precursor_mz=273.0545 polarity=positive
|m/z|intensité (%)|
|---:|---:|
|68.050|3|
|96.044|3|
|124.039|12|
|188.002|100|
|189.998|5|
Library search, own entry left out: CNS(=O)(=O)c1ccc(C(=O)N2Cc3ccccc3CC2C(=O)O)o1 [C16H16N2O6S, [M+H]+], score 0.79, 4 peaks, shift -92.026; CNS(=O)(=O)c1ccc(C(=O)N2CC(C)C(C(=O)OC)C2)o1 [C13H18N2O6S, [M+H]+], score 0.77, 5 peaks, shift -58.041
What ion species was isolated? [M+H-H2O]+
What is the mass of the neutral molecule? 290.0573
What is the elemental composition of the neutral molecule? C10H14N2O6S
Seeing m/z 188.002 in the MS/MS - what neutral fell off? C4H7NO
Proposed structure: CNS(=O)(=O)c1ccc(C(=O)NCCCC(=O)O)o1
MS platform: Bruker timsTOF Pro 2
Energy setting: 20 eV
CCS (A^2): 162.0
